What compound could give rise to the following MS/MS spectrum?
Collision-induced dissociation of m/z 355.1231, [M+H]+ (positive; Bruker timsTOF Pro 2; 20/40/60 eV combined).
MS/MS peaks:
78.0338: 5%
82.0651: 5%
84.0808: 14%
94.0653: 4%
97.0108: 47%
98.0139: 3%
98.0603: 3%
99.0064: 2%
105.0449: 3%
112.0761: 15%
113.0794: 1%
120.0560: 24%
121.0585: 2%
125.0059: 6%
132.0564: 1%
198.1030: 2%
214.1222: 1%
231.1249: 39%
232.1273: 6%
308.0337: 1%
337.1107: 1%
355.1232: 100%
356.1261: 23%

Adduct [M+H]+ -> M = 355.1231 - 1.0073 = 354.1158 Da
Only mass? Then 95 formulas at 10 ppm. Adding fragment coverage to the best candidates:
C13H21F2N2O5P +0.6 ppm, 88%
C15H19FN4O3S -1.0 ppm, 87%
C9H20FN8O2PS +1.9 ppm, 88%
C12H17F3N4O5 +2.0 ppm, 87%
C18H18N4O2S +2.2 ppm, 87%
NOTE: C18H18N4O2S and C13H21F2N2O5P tie on coverage -> reporting C18H18N4O2S (+2.2 ppm, RDBE 12)
So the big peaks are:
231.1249 C12H15N4O+, loss of C6H4OS
120.0560 C6H6N3+, loss of C12H13NO2S
112.0761 C6H10NO+, loss of C12H9N3OS
97.0108 C5H5S+, loss of C13H14N4O2
84.0808 C5H10N+, loss of C13H9N3O2S; tetrahydropyridinium (piperidine type)
Fragments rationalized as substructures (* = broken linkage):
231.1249 *N1CCC(c2nc(-c3ccccn3)no2)CC1
112.0761 *C(=O)N1CCC(*)CC1
97.0108 *Cc1ccsc1
84.0808 *C1CCN(*)CC1
Conclusion: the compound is O=C(Cc1ccsc1)N1CCC(c2nc(-c3ccccn3)no2)CC1, formula C18H18N4O2S.
